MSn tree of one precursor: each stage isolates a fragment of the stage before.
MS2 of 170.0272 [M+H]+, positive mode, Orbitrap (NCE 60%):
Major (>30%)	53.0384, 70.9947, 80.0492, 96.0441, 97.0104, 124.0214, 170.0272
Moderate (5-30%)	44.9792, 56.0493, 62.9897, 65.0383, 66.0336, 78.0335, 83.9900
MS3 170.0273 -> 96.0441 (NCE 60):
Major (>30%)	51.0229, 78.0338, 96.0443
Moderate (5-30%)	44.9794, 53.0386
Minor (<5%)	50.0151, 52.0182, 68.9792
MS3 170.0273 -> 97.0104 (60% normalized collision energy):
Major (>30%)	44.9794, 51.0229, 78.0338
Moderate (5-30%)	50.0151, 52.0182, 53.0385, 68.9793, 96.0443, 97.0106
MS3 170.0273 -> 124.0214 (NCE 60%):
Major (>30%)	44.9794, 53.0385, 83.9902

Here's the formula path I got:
C7H8NO2S+ -(CH2O2)-> C6H6NS+
Top-ranked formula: C7H7NO2S. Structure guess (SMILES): O=C(O)c1nc2c(s1)CCC2.
